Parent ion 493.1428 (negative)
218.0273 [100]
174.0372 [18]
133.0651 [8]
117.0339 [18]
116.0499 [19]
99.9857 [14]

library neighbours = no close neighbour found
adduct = [M-H]-
neutral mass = 494.1512
candidate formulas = C25H29F2O4PS (+1.7 ppm), C26H26N2O6S (-2.2 ppm), C23H28Cl2F4N2O (-2.8 ppm), C32H24F2OS (-3.1 ppm); 210 CHNOPSFCl formulas within 5 ppm
formula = C26H26N2O6S
fragments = 218.0273 C11H8NO2S-, 133.0651 C9H9O-, 117.0339 C8H5O-, 116.0499 C8H6N-, 99.9857 C3H2NOS-
groups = carboxylic acid; ester; amide; lactam; thioether; benzene ring
name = Carindacillin
smiles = C1Cc2ccc(OC(=O)C(C(=O)NC3C(=O)N4C3SC(C)(C)C4C(=O)O)c3ccccc3)cc2C1
instrument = Orbitrap ID-X
collision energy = NCE 20/60 merged
